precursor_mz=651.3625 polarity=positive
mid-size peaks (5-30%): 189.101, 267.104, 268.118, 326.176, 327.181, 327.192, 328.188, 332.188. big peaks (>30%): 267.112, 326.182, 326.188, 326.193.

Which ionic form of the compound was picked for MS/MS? [2M+H]+. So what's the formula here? C19H23N3O2. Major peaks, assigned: 326.188 C19H24N3O2+; 267.112 C16H15N2O2+; 189.101 C11H13N2O+. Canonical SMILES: CCCNC(=O)c1cccc(C(=O)N(c2cccnc2)C(C)C)c1. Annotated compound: N1-(propan-2-yl)-N3-propyl-N1-(pyridin-3-yl)benzene-1,3-dicarboxamide. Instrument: Bruker timsTOF Pro 2. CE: 40 eV. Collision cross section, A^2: 253.8.
